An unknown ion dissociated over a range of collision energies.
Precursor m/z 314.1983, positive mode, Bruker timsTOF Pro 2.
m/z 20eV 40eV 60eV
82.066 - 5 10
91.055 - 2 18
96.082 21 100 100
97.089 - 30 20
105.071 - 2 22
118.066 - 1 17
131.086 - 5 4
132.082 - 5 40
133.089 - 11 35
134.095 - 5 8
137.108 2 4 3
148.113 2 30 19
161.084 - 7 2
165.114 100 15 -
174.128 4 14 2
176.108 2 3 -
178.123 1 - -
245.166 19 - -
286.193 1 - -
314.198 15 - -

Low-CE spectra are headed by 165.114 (C8H13N4+); high-CE spectra are headed by 96.082 (C6H10N+).
{"adduct": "[M+H]+", "fragments": "245.166 C15H21N2O+; 165.114 C8H13N4+; 148.113 C10H14N+; 133.089 C9H11N+; 132.082 C9H10N+; 118.066 C8H8N+; 105.071 C8H9+; 97.089 C6H11N+", "formula": "C17H23N5O", "smiles": "N(C(=O)C(C)N1CCC(n2ccnn2)C1)c1ccc(C)cc1C", "name": "N-(2,4-dimethylphenyl)-2-[3-(1H-1,2,3-triazol-1-yl)pyrrolidin-1-yl]propanamide"}
